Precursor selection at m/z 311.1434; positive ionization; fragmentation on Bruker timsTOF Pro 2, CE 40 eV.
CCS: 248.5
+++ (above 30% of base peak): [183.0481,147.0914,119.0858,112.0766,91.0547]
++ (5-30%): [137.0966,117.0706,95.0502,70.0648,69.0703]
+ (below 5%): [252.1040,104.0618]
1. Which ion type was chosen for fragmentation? [M+H]+
2. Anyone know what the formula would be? C15H22N2O3S
3. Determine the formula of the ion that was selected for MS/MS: C15H23N2O3S+
4. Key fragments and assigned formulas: 183.0481 C9H11O2S+; 119.0858 C9H11+; 112.0766 C6H10NO+; 91.0547 C7H7+; 69.0703 C5H9+
5. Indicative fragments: 91.0547 = benzyl/tropylium
6. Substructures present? amide; sulfonamide; benzene ring
7. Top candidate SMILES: CC(C)c1ccc(S(=O)(=O)NC2(CC(N)=O)CCC2)cc1
